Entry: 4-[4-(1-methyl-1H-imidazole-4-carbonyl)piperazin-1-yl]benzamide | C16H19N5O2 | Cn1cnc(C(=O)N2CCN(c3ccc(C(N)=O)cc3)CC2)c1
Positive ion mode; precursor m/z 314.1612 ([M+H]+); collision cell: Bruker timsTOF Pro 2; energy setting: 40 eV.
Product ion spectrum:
mz,intensity,formula
108.056,29,C5H6N3+
109.040,999,C5H5N2O+
152.082,44,C7H10N3O+
177.114,54,C9H13N4+
178.099,248,C9H12N3O+
189.104,52,C11H13N2O+
297.136,107,C16H17N4O2+
CCS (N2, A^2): 164.4
